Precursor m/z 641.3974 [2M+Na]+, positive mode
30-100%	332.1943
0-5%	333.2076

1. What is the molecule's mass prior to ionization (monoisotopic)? 309.2052
2. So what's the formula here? C16H27N3O3
3. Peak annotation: 332.1943 C16H27N3NaO3+
4. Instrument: Bruker timsTOF Pro 2
5. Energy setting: 40 eV
6. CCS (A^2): 245.9
